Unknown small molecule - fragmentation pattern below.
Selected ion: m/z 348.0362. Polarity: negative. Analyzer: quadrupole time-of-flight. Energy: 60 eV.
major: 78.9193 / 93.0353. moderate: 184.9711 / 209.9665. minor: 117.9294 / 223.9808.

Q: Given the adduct [M-H]-, what is the neutral mass? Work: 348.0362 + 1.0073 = 349.0435 Da.
Elemental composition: C15H16BrN3O2, +2.5 ppm, RDBE 9.
How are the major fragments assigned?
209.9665 C7H5BrN3-, loss of C8H10O2
184.9711 C6H6BrN2-, loss of C9H9NO2
93.0353 C6H5O-, loss of C9H10BrN3O
78.9193 Br-, loss of C15H15N3O2; bromide
Fragment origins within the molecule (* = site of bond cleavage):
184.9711 *c1[nH]nc(C2CC2)c1Br
93.0353 *Oc1ccccc1
Pretty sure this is 4-bromo-3-cyclopropyl-N-(2-phenoxyethyl)-1H-pyrazole-5-carboxamide, C15H16BrN3O2, SMILES O=C(NCCOc1ccccc1)c1[nH]nc(C2CC2)c1Br.
